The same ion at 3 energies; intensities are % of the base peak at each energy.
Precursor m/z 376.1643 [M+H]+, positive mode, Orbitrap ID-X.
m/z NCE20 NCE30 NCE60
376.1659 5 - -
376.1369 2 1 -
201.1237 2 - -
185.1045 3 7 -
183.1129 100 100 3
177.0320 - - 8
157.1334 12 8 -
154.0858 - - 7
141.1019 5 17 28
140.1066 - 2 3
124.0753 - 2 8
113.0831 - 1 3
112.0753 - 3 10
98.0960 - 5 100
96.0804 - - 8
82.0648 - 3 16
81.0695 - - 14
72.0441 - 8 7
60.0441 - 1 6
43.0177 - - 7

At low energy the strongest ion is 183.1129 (C9H15N2O2+), but at high energy 98.0960 (C6H12N+) outgrows it.
Q: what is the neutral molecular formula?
C17H21F4N3O2
Give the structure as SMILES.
CC(=O)NCC1CCN(C(=O)NCc2ccc(F)cc2C(F)(F)F)CC1
